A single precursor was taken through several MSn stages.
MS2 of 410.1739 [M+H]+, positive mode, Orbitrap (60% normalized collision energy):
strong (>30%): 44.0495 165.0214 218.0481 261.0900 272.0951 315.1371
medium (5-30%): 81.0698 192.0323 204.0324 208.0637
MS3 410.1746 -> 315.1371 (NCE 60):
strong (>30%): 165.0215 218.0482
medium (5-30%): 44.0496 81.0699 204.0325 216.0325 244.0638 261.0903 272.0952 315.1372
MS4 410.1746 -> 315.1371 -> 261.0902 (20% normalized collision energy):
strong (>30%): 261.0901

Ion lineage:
C22H25ClN5O+ -(C5H5NO)-> C17H20ClN4+ -(C4H6)-> C13H14ClN4+
Provide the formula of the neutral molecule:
C22H24ClN5O
Resolved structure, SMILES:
CN1Cc2cc(Cl)ccc2-n2c(nnc2C2CCC(Oc3ccccn3)CC2)C1
Give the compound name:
Balovaptan
